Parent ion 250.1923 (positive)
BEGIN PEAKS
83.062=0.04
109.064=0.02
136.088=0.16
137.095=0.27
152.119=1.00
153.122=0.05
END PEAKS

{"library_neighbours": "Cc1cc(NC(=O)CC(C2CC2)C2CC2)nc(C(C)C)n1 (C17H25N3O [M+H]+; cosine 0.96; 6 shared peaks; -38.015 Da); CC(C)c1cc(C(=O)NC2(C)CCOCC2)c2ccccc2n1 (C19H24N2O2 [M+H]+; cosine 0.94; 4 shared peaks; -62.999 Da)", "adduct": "[M+H]+", "candidate_formulas": "C11H24FN3O2 (-0.9 ppm), C14H23N3O (+3.7 ppm), C13H28ClNO (-3.7 ppm), C7H20FN9 (+9.8 ppm); 6 CHNOPSFCl formulas within 10 ppm", "formula": "C14H23N3O", "smiles": "Cc1cc(NC(=O)CCC(C)C)nc(C(C)C)n1", "instrument": "Bruker timsTOF Pro 2", "collision_energy": "40 eV"}
